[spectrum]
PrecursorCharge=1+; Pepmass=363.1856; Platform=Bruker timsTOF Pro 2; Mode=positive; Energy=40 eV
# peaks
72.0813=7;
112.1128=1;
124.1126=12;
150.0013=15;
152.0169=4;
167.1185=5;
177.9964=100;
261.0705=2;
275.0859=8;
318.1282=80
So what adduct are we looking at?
[M+H]+
Write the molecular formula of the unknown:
C18H26N4O2S
Which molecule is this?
N-({1-[2-(dimethylamino)ethyl]piperidin-4-yl}methyl)-2-(furan-2-yl)-1,3-thiazole-5-carboxamide
Output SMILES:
CN(C)CCN1CCC(CNC(=O)c2cnc(-c3ccco3)s2)CC1
